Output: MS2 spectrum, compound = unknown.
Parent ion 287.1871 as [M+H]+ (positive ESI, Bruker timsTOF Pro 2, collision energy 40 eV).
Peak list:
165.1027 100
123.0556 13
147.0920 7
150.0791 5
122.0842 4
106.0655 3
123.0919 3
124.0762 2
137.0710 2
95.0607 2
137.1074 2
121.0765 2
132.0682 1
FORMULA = C16H22N4O
GROUPS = amide; pyridine; pyrazole
SMILES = CCc1cnccc1NC(=O)c1cn(C)nc1C(C)(C)C
